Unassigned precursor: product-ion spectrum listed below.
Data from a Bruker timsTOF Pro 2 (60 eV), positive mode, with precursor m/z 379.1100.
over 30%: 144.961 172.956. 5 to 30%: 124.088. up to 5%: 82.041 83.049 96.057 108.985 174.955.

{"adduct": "[M+H]+", "formula": "C18H20Cl2N4O", "smiles": "O=C(c1cc(Cl)ccc1Cl)N1CCCCC1c1nnc2n1CCCC2", "name": "1-(2,5-dichlorobenzoyl)-2-{5H,6H,7H,8H-[1,2,4]triazolo[4,3-a]pyridin-3-yl}piperidine"}
